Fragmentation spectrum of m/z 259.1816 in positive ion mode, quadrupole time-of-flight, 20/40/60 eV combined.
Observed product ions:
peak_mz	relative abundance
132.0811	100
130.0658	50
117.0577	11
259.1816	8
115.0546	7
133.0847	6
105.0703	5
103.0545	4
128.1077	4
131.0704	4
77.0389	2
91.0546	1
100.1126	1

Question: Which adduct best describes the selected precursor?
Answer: [M+H]+
Question: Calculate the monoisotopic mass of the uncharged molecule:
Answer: 258.1732
Question: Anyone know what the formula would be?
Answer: C16H22N2O
Question: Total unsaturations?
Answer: 7
Question: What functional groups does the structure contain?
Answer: amide; secondary amine; benzene ring
Question: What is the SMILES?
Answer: CC(CC1CC1)NC(=O)C1Cc2ccccc2CN1
